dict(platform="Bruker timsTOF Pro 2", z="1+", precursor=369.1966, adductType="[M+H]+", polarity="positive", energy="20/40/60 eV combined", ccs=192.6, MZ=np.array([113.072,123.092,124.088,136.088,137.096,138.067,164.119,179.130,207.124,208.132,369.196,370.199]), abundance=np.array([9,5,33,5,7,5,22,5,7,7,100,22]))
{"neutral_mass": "368.1882", "formula": "C17H28N4O3S", "groups": "lactam, sulfonamide, pyrazole", "smiles": "Cc1cc(N2CCCC(NS(=O)(=O)CC3CCCCC3)C2=O)n(C)n1"}
